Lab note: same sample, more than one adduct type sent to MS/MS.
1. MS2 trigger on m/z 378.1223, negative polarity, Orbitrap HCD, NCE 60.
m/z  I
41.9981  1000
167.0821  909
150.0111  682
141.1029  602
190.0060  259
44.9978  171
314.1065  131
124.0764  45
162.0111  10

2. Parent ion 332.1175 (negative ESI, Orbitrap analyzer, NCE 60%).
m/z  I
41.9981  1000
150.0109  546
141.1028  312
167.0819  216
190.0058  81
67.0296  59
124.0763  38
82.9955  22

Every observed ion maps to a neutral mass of 333.1241 from 378.1223 as [M+HCOO]-, 333.1248 from 332.1175 as [M-H]-.
Deduce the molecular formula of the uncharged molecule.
C17H20ClN3O2
Major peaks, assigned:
from the [M+HCOO]- precursor, 190.0060 C10H5ClNO-; 167.0821 C8H11N2O2-; 150.0111 C8H5ClN-; 141.1029 C7H13N2O-; 41.9981 CNO-
Enter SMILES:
NC(=O)C1(NC(=O)Cn2ccc3ccc(Cl)cc32)CCCCC1
